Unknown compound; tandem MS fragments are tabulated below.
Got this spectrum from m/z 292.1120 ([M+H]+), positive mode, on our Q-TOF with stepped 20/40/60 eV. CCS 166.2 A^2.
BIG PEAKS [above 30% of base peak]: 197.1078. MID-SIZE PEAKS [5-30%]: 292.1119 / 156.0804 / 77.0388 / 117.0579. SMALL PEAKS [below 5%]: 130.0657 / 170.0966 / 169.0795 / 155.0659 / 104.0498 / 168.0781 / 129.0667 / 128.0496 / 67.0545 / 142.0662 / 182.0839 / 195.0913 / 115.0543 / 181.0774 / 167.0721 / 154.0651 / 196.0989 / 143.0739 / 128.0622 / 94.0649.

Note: [M+H]+ assumed; M = 292.1120 - 1.0073 = 291.1047 Da.
formula_candidates=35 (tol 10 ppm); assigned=C14H17N3O2S; error=+2.0 ppm; rdbe=8
My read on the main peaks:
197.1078 C13H13N2+, loss of CH5NO2S
104.0498 C7H6N+, loss of C7H12N2O2S
77.0388 C6H5+, loss of C8H13N3O2S; phenyl
Explained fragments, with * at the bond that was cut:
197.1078 *Cc1nn(-c2ccccc2)c2c1CCC2
77.0388 *c1ccccc1
We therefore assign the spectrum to CS(=O)(=O)NCc1nn(-c2ccccc2)c2c1CCC2, a compound of formula C14H17N3O2S.
